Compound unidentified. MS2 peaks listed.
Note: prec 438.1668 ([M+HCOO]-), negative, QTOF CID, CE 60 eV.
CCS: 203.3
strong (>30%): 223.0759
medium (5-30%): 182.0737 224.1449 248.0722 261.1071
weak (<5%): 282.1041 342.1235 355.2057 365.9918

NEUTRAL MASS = 393.1689
PRECURSOR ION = C23H24N3O6-
FRAGMENTS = 224.1449 C16H18N-; 223.0759 C15H11O2-
FORMULA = C22H23N3O4
RDBE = 13
GROUPS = amide; alcohol; benzene ring; pyrrolidine
SMILES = Cc1nnc(C2CC(O)CN2C(=O)COc2ccccc2Cc2ccccc2)o1
